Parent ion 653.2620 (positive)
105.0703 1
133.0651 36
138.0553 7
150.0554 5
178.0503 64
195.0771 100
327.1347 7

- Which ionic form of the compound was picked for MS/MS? [2M+H]+
- Neutral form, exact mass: 326.1267
- Deduce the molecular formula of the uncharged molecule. C18H18N2O4
- Assign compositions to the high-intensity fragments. 327.1347 C18H19N2O4+; 195.0771 C9H11N2O3+; 178.0503 C9H8NO3+; 138.0553 C7H8NO2+; 133.0651 C9H9O+
- What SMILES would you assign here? NC(=O)c1cccc(OCC(=O)NC2CCc3c(O)cccc32)c1
- Which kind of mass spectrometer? Bruker timsTOF Pro 2
- Collision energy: 20/40/60 eV combined
- CCS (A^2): 243.9
